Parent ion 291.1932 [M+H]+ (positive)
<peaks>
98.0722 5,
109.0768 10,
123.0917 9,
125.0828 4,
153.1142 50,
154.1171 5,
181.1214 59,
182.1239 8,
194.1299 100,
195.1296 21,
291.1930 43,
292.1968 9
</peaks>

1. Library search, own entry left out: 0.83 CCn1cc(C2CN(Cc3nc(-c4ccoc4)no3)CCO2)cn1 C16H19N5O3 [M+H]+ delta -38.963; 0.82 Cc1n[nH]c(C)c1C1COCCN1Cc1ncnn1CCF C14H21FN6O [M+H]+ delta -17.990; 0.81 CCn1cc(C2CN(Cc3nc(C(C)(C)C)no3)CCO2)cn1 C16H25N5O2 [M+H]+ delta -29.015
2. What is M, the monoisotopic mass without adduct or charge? 290.1855
3. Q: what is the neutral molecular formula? C14H22N6O
4. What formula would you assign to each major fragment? 194.1299 C10H16N3O+, 153.1142 C7H13N4+, 109.0768 C6H9N2+
5. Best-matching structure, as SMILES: n1cnn(CC)c1CN1CCOCC1c1c(C)n[nH]c1C
6. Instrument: Bruker timsTOF Pro 2
7. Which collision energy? 20 eV
8. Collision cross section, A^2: 163.7
